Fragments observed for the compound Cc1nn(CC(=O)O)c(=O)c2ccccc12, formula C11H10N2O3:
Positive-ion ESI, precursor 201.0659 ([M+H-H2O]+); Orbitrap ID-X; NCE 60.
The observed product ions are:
173.0707 28 C10H9N2O+
155.0598 36 C10H7N2+
146.0596 100
145.0517 41
143.0598 15 C9H7N2+
130.0281 20 C8H4NO+
128.0491 14
118.0647 17
118.0409 13
116.0491 30
103.0537 34
91.0536 13
